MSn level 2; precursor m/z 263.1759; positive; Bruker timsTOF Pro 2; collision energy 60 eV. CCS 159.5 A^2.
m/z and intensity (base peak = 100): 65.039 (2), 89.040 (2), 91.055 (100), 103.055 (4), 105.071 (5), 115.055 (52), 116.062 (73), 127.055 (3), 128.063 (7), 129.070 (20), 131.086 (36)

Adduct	[M+H]+
Precursor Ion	C15H23N2O2+
Formula	C15H22N2O2
Rdbe	6
Smiles	C(=O)(NC(CC)CO)NC1CCc2c(C)cccc21
